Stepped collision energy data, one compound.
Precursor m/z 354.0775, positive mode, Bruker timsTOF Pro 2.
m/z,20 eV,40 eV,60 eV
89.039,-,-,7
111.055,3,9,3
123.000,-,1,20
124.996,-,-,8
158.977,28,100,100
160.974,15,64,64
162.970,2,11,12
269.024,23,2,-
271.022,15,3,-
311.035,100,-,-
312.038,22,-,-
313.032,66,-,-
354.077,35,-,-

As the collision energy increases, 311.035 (C14H13Cl2N2O2+) gives way to 158.977 (C7H5Cl2+) as the dominant ion.
PRECURSOR_TYPE:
[M+H]+
Identify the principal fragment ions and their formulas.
311.035 C14H13Cl2N2O2+; 269.024 C12H11Cl2N2O+; 158.977 C7H5Cl2+; 123.000 C7H4Cl+
Formula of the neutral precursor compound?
C16H17Cl2N3O2
Elucidated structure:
CC(N)CC(=O)Nc1ccc(=O)n(Cc2ccc(Cl)c(Cl)c2)c1
